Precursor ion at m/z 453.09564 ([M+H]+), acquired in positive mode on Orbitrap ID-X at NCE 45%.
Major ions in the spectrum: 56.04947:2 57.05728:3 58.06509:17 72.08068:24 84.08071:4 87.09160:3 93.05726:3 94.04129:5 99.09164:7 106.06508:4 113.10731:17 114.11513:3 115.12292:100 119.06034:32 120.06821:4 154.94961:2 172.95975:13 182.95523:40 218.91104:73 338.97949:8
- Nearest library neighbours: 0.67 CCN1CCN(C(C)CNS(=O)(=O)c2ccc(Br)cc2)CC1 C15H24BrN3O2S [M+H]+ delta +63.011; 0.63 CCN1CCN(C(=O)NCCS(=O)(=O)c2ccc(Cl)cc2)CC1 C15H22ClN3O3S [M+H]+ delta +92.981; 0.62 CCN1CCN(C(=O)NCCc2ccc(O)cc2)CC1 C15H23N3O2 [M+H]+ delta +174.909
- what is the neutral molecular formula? C19H25BrN4O2S
- what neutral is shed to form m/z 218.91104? C13H22N4
- Which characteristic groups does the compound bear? tertiary amine; sulfonamide; benzene ring; pyridine; piperazine; aryl bromide
- SMILES: CCN1CCN(C(CNS(=O)(=O)c2ccc(Br)cc2)c2cccnc2)CC1
